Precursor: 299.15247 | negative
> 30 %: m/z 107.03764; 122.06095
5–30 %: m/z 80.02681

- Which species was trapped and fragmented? [M-H]-
- Monoisotopic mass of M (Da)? 300.1586
- Which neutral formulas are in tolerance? C13H21FN4O3 (-0.1 ppm), C8H22ClFN8O (+2.8 ppm), C16H20N4O2 (+3.7 ppm), C8H25ClN8S (-4.6 ppm); 11 CHNOPSFCl formulas within 5 ppm
- Best-fit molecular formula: C16H20N4O2
- Assign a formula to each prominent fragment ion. 122.06095 C7H8NO-, 107.03764 C6H5NO-, 80.02681 C5H4O-
- Suggested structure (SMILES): COc1cccc(NC(=O)NC2CCCc3nn(C)cc32)c1
- Which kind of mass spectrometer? Orbitrap ID-X, MSn scans merged into one pseudo-MS2
- Energy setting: merged NCE 20/30/40/60
